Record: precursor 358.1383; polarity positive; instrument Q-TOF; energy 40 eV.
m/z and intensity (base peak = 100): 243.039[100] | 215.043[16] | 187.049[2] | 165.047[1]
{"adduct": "[M+H]+", "neutral_mass": "357.1300", "formula": "C16H18F3N3O3", "fragments": "243.039 C10H6F3N2O2+; 215.043 C9H6F3N2O+", "smiles": "CN(CC1CCCO1)C(=O)c1ccc2c(c1)[nH]c(=O)n2CC(F)(F)F"}
